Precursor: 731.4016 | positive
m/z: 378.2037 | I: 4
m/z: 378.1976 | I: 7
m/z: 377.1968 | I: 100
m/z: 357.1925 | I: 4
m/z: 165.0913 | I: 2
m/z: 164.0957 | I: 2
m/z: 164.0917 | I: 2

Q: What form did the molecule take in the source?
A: [2M+Na]+
Q: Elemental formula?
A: C17H27FN4O3
Q: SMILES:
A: Cc1cc(CN2CC(F)CC2CN(C)C(=O)C2CN(C)CCO2)on1
Q: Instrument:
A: Bruker timsTOF Pro 2
Q: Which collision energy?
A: stepped 20/40/60 eV
Q: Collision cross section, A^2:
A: 258.1
